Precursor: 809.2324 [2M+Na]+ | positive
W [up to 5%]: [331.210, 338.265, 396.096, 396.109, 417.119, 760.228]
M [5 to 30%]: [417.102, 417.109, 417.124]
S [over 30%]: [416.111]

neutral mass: 393.1213
formula: C18H15F4N5O
instrument: Bruker timsTOF Pro 2
collision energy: 20 eV
ccs: 269.4
